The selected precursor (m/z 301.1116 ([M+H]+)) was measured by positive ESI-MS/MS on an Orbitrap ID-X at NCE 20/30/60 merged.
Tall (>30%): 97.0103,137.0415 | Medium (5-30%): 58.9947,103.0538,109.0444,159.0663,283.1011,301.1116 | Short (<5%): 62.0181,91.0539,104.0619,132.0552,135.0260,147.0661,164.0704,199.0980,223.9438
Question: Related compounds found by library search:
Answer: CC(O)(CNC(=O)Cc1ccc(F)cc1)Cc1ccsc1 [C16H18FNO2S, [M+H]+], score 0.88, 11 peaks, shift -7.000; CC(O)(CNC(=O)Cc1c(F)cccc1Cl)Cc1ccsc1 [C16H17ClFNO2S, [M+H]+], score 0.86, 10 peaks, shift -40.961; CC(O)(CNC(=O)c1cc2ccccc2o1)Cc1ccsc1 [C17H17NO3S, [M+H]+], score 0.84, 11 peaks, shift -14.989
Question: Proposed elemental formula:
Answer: C15H16N4OS
Question: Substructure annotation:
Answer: alcohol, pyridine, thiophene, pyrimidine
Question: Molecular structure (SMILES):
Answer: CC(O)(CNc1ncnc2cnccc12)Cc1ccsc1
